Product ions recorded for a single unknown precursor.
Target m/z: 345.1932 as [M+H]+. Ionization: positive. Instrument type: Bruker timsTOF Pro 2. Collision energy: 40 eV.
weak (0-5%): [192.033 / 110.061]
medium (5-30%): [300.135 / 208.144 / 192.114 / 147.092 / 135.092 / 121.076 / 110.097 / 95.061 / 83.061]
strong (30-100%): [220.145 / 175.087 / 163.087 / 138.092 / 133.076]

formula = C18H24N4O3
smiles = CCN1C(=O)CCC(CNC(=O)Cc2ccco2)C1c1nccn1C
name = N-{[(2S,3R)-1-ethyl-2-(1-methyl-1H-imidazol-2-yl)-6-oxopiperidin-3-yl]methyl}-2-(furan-2-yl)acetamide
